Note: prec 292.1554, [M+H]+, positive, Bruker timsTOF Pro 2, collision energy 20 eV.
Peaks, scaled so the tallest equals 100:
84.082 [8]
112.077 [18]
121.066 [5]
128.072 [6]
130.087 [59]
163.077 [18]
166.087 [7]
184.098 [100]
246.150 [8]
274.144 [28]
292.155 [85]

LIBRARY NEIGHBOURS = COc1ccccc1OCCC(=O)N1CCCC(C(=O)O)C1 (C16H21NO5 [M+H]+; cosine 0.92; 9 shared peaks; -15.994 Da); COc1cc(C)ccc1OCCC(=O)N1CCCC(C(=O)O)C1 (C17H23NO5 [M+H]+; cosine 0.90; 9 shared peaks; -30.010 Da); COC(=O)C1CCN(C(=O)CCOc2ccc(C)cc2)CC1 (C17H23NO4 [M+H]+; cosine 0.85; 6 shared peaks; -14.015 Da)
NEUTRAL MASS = 291.1471
FORMULA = C16H21NO4
GROUPS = carboxylic acid, amide, benzene ring, piperidine
SMILES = Cc1cccc(OCCC(=O)N2CCCC(C(=O)O)C2)c1
